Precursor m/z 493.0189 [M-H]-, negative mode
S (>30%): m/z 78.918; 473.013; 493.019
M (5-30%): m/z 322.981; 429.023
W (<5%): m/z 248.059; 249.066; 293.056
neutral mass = 494.0277
formula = C24H16BrFN2O4
fragments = 473.013 C24H14BrN2O4-, 429.023 C23H14BrN2O2-, 78.918 Br-
diagnostic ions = 78.918 = bromide
smiles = c1cc(Br)ccc1C=CC(=O)Nc1ccc(-c2nc3cc(CC(=O)O)ccc3o2)cc1F
instrument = Orbitrap ID-X, MSn scans merged into one pseudo-MS2
collision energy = NCE 20/30/40/60 merged
